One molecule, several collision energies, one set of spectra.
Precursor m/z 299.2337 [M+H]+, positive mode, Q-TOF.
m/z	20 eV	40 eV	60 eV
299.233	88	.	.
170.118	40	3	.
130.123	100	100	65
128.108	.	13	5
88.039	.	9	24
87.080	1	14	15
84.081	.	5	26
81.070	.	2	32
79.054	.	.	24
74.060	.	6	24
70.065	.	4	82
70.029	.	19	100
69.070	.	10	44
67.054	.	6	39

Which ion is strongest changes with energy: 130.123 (C7H16NO+) at the low end, 70.029 (C3H4NO+) at the high end.
Question: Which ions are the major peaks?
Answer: 170.118 C9H16NO2+; 130.123 C7H16NO+; 128.108 C7H14NO+; 88.039 C3H6NO2+; 87.080 C5H11O+; 84.081 C5H10N+; 81.070 C6H9+; 79.054 C6H7+
Question: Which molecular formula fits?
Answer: C16H30N2O3
Question: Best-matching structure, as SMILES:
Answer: CCC1(C)CN(C(=O)NCCCC2CCCCO2)CCO1
